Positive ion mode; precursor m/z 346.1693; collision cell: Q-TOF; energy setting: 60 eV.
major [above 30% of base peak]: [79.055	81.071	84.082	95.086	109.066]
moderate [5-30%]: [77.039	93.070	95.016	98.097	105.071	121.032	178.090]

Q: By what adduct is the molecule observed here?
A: [M+H]+
Q: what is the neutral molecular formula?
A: C16H27NO5S
Q: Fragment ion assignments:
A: 109.066 C7H9O+; 95.086 C7H11+; 84.082 C5H10N+; 81.071 C6H9+; 79.055 C6H7+
Q: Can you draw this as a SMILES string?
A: CC(CS(C)(=O)=O)N(C(=O)CC1(CC(=O)O)CCCC1)C1CC1
Q: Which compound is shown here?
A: 2-(1-{[cyclopropyl(1-methanesulfonylpropan-2-yl)carbamoyl]methyl}cyclopentyl)acetic acid
